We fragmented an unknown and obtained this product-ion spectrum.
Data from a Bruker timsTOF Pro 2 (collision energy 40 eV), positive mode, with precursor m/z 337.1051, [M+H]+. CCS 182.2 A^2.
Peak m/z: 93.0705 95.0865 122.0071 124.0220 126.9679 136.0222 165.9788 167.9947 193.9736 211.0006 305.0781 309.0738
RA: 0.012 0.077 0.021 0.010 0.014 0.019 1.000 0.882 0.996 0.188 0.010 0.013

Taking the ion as [M+H]+, the neutral mass is 337.1051 - 1.0073 = 336.0978 Da.
92 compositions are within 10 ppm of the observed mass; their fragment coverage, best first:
C16H20N2O2S2 +3.6 ppm, 97%
C10H19F3N2O5S +3.4 ppm, 95%
C12H17FN2O8 +2.8 ppm, 65%
Tied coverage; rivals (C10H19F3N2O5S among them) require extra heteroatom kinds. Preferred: C16H20N2O2S2, +3.6 ppm, RDBE 8.
Product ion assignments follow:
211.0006 C8H7N2OS2+, loss of C8H14O
193.9736 C8H4NOS2+, loss of C8H17NO
167.9947 C7H6NS2+, loss of C9H15NO2
165.9788 C7H4NS2+, loss of C9H17NO2
95.0865 C7H11+, loss of C9H10N2O2S2
Interpreted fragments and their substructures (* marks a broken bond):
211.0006 *NC(=O)c1cnc(-c2ccsc2)s1
193.9736 *C(=O)c1cnc(-c2ccsc2)s1
167.9947 *c1cnc(-c2ccsc2)s1
165.9788 *c1cnc(-c2ccsc2)s1
We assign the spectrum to N-{[1-(2-methoxyethyl)cyclobutyl]methyl}-2-(thiophen-3-yl)-1,3-thiazole-5-carboxamide, formula C16H20N2O2S2, SMILES C1CCC1(CCOC)CNC(=O)c1cnc(-c2ccsc2)s1.
